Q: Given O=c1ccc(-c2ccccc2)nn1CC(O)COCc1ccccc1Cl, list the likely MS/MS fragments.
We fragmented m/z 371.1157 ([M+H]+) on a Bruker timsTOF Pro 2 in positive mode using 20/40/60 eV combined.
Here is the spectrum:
abundant, >30%	125.0159 [C7H6Cl+] 229.0978 [C13H13N2O2+]
less abundant, 5-30%	89.0388 [C7H5+] 173.0718 [C10H9N2O+] 185.0717 [C11H9N2O+] 371.1159 [C20H20ClN2O3+]
low abundance, <5%	353.1055 [C20H18ClN2O2+]
